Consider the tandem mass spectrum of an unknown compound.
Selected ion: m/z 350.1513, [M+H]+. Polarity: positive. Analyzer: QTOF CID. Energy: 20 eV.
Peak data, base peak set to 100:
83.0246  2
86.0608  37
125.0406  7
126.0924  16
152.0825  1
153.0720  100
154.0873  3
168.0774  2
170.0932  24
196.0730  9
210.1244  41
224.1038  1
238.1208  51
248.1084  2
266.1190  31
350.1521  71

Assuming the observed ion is [M+H]+, M is 350.1513 - 1.0073 = 349.1440 Da.
Within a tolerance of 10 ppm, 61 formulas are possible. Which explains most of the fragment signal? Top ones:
C17H20FN3O4 +0.7 ppm, 100%
C13H19N9OS +2.0 ppm, 100%
C10H17F2N9O3 +5.1 ppm, 100%
C12H23N5O5S +5.8 ppm, 100%
The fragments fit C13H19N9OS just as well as C17H20FN3O4, but the true formula is C17H20FN3O4 (+0.7 ppm, RDBE 9).
Interpreting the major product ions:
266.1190 C14H17FNO3+, loss of C3H4N2O
153.0720 C9H10FO+, loss of C8H11N3O3
126.0924 C7H12NO+, loss of C10H9FN2O3
125.0406 C7H6FO+, loss of C10H15N3O3
86.0608 C4H8NO+, loss of C13H13FN2O3
Which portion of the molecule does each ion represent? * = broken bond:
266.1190 *C1CC(O)CN1C(=O)C(CC)Oc1ccccc1F
153.0720 *C(CC)Oc1ccccc1F
125.0406 *C(*)Oc1ccccc1F
86.0608 *C1CC(O)CN1*
Record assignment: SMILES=CCC(Oc1ccccc1F)C(=O)N1CC(O)CC1c1nc(C)no1; formula=C17H20FN3O4
